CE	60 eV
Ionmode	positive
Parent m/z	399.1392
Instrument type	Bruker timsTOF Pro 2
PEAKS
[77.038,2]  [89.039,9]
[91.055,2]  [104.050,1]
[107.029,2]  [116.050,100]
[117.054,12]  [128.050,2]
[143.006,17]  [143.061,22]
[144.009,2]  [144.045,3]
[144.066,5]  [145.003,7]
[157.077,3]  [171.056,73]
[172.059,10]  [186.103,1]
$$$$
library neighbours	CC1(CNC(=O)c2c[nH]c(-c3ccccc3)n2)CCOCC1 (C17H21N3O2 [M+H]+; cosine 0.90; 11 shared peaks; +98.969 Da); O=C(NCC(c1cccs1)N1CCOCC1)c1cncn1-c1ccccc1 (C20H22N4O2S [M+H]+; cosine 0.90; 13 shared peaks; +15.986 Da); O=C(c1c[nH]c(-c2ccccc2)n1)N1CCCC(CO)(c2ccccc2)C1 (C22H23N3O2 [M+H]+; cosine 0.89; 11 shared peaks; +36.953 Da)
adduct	[M+H]+
candidate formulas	C21H20ClFN4O (+2.4 ppm), C17H26F3O3PS (+6.7 ppm), C14H25F2N4O3PS (-8.5 ppm); 161 CHNOPSFCl formulas within 10 ppm
formula	C21H20ClFN4O
diagnostic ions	77.038 = phenyl
rdbe	13
smiles	O=C(c1cncn1-c1ccccc1)N1CCN(Cc2c(F)cccc2Cl)CC1
